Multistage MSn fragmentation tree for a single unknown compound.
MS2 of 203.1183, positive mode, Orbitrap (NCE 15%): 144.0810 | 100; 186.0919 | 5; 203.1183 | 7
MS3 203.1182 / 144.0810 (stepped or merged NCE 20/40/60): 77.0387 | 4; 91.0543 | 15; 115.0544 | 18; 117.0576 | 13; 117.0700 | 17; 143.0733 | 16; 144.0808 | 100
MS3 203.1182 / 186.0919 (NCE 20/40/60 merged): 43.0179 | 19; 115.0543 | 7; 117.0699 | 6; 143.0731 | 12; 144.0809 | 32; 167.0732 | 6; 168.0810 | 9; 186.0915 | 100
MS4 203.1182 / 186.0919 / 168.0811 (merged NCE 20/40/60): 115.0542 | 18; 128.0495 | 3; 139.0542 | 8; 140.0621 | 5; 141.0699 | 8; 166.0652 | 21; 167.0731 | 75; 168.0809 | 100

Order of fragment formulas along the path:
C12H15N2O+, minus C2H5NO gives C10H10N+
C12H15N2O+, minus H3N gives C12H12NO+, minus H2O gives C12H10N+
adduct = [M+H]+
formula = C12H14N2O
class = Indoles
name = N-Acetyltryptamine
smiles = CC(=O)NCCc1c[nH]c2ccccc12
reported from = Streptomyces xanthophaeus, Streptomyces djakartensis
